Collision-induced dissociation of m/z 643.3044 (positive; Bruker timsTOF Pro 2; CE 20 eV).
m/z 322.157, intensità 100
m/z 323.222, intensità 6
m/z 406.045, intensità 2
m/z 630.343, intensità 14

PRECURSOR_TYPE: [2M+H]+. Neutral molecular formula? C19H19N3O2. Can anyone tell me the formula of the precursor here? C38H39N6O4+. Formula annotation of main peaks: 322.157 C19H20N3O2+.
